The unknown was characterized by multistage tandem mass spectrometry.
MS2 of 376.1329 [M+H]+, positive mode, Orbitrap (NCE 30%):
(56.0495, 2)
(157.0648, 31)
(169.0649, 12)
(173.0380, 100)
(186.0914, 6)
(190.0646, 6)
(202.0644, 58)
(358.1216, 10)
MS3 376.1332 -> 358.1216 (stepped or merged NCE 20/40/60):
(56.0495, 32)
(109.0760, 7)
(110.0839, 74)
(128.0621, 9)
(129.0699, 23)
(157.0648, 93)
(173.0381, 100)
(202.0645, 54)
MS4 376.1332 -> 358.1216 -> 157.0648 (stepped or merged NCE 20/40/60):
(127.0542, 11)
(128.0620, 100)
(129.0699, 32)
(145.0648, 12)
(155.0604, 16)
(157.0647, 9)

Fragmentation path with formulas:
C18H22N3O4S+ -(H2O)-> C18H20N3O3S+ -(C7H11N3O2S)-> C11H9O+
- What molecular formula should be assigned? C18H21N3O4S
- Structure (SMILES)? Cc1nn(C)c(C)c1S(=O)(=O)N1CCC2(CC1)OC(=O)c1ccccc12
